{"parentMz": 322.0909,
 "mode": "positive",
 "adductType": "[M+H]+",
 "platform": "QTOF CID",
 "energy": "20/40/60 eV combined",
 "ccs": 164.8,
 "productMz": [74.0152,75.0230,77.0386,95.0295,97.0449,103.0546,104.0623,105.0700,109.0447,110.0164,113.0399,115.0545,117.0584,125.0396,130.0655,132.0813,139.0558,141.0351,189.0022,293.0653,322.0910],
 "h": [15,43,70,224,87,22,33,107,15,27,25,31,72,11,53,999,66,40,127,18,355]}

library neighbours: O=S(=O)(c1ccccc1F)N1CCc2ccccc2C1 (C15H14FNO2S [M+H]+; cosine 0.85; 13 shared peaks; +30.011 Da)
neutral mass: 321.0835
formula: C16H16FNO3S
diagnostic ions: 77.0386 = phenyl
smiles: c12ccccc1CCN(S(=O)(=O)c1cc(F)ccc1OC)C2
